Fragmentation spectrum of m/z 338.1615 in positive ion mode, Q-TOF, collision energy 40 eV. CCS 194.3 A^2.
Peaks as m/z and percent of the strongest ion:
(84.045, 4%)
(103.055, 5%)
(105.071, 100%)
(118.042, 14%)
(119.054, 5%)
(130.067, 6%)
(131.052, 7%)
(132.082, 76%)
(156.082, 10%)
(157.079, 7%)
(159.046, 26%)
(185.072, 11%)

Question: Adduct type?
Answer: [M+H]+
Question: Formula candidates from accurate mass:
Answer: C11H24F4N3O2P (0.0 ppm), C18H19N5O2 (+1.0 ppm), C16H24N3O3P (-3.9 ppm); 38 CHNOPSFCl formulas within 10 ppm
Question: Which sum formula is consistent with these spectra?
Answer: C18H19N5O2
Question: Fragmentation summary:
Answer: 159.046 C10H7O2+; 132.082 C9H10N+; 118.042 C6H4N3+
Question: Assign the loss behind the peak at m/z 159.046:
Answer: C8H13N5
Question: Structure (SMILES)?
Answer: c1(C(=O)NC2CC(O)C2n2cccn2)ccc(Cn2ccnc2)cc1
